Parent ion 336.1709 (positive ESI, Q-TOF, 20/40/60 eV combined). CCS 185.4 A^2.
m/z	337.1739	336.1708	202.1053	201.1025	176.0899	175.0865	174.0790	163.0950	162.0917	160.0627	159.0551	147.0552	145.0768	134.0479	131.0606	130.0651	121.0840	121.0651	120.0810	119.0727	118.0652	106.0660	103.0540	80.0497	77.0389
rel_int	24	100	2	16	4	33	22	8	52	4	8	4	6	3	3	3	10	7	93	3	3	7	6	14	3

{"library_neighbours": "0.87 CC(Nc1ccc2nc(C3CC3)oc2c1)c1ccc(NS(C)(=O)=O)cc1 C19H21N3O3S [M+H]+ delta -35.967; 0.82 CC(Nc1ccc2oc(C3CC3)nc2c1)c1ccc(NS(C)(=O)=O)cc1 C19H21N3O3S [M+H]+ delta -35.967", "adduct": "[M+H]+", "neutral_mass": "335.1634", "formula": "C20H21N3O2", "fragments": "201.1025 C12H13N2O+; 175.0865 C10H11N2O+; 174.0790 C10H10N2O+; 162.0917 C10H12NO+; 159.0551 C9H7N2O+; 120.0810 C8H10N+; 106.0660 C7H8N+; 103.0540 C8H7+", "name": "N-(4-{1-[(2-cyclopropyl-1,3-benzoxazol-6-yl)amino]ethyl}phenyl)acetamide", "smiles": "CC(=O)Nc1ccc(C(C)Nc2ccc3nc(C4CC4)oc3c2)cc1"}
